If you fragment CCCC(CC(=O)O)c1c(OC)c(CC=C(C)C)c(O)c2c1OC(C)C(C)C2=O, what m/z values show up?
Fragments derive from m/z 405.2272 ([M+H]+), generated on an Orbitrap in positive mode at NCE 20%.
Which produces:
387.2173 | 78 <C23H31O5+>
349.1647 | 1000 <C19H25O6+>
345.2062 | 234 <C21H29O4+>
331.1544 | 110 <C19H23O5+>
317.1389 | 47 <C18H21O5+>
303.1594 | 22 <C18H23O4+>
289.1438 | 37 <C17H21O4+>
275.0915 | 34 <C15H15O5+>
